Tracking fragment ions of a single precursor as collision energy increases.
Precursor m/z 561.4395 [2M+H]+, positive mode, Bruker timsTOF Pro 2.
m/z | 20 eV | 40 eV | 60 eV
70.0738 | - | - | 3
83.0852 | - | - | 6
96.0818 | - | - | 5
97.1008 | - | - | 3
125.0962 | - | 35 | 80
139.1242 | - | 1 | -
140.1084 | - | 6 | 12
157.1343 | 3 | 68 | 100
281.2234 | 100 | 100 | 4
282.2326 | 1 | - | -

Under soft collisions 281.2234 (C16H29N2O2+) leads; under hard collisions 157.1343 (C8H17N2O+) leads.
Question: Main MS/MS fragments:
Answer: 281.2234 C16H29N2O2+, 157.1343 C8H17N2O+, 140.1084 C8H14NO+, 125.0962 C8H13O+
Question: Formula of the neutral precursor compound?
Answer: C16H28N2O2
Question: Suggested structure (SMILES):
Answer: CC1(C)C(C(=O)N2CCCC(CC(N)=O)CC2)C1(C)C
